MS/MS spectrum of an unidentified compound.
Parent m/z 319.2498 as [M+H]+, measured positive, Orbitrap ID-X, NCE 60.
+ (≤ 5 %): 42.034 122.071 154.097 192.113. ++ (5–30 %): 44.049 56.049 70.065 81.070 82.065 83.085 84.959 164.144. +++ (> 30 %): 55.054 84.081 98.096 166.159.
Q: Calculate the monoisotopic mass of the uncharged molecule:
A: 318.2420
Q: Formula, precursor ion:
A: C18H31N4O+
Q: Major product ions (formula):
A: 166.159 C11H20N+, 98.096 C6H12N+, 84.081 C5H10N+, 83.085 C6H11+, 81.070 C6H9+, 70.065 C4H8N+, 56.049 C3H6N+, 55.054 C4H7+
Q: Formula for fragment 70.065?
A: C4H8N+
Q: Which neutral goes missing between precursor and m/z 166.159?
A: C7H11N3O
Q: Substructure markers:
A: 84.081 = tetrahydropyridinium (piperidine type)
Q: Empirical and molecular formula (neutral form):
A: C18H30N4O
Q: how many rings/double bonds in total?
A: 6
Q: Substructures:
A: methoxy; tertiary amine; aniline nitrogen; piperidine; pyrimidine
Q: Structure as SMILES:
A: C1CC(Nc2cc(C)nc(COC)n2)CCN1CC1CCCC1
